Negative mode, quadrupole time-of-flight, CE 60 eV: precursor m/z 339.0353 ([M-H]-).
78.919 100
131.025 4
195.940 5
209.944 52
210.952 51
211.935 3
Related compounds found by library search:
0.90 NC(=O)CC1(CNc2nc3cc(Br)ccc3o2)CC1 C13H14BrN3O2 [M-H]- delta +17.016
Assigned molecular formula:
C14H17BrN2O3
Assigned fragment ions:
210.952 C7H4BrN2O-; 209.944 C7H3BrN2O-; 195.940 C7H3BrNO-; 131.025 C7H3N2O-; 78.919 Br-
Diagnostic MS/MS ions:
78.919 = bromide
Q: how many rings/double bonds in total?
7
Annotation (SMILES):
OC1(CCNc2nc3cc(Br)ccc3o2)CCCOC1
